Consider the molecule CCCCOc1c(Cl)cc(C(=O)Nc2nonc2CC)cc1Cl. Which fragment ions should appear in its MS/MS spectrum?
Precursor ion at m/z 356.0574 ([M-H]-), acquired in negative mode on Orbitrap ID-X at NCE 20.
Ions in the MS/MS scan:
41.9979:9 139.9659:4 175.9423:3 187.9422:13 243.9428:100 285.0183:5 301.0130:29 356.0551:11
